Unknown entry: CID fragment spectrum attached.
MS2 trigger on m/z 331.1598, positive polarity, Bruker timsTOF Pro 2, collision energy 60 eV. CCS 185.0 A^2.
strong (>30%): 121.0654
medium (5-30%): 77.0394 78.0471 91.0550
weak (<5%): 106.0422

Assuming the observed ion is [M+H]+, M is 331.1598 - 1.0073 = 330.1525 Da.
Of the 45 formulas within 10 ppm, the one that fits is C17H22N4OS (+3.3 ppm, RDBE 9).
Annotated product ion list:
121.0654 C8H9O+, loss of C9H14N4S; methoxybenzyl
91.0550 C7H7+, loss of C10H16N4OS; benzyl/tropylium
78.0471 C6H6+, loss of C11H17N4OS
77.0394 C6H5+, loss of C11H18N4OS; phenyl
Fragment-to-structure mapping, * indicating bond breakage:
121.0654 *Cc1ccc(OC)cc1
91.0550 *Cc1ccc(*)cc1
78.0471 *c1ccc(*)cc1
77.0394 *c1ccc(*)cc1
ID: COc1ccc(CN2CCN(c3nnc(C4CC4)s3)CC2)cc1  FORMULA: C17H22N4OS
